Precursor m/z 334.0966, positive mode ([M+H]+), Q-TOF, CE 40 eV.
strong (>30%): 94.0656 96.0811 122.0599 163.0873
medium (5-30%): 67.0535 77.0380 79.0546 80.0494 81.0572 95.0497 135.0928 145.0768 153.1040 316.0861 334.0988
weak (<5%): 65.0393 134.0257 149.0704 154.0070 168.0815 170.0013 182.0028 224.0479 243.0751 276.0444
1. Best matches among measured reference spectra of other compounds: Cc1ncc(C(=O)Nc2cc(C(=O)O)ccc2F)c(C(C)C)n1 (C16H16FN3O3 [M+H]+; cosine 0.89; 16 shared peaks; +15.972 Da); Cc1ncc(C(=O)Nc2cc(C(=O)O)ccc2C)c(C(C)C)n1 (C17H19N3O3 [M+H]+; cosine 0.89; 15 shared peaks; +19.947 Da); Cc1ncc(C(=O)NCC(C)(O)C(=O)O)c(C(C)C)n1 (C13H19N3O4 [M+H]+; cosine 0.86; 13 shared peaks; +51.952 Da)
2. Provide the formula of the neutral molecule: C16H16ClN3O3
3. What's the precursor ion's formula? C16H17ClN3O3+
4. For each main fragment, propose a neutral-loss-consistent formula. 163.0873 C9H11N2O+, 122.0599 C7H8NO+, 94.0656 C6H8N+
5. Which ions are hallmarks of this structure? 77.0380 = phenyl
6. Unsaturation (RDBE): 10
7. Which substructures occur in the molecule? carboxylic acid, amide, benzene ring, pyrimidine, aryl chloride
8. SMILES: Cc1ncc(C(=O)Nc2ccc(Cl)c(C(=O)O)c2)c(C(C)C)n1
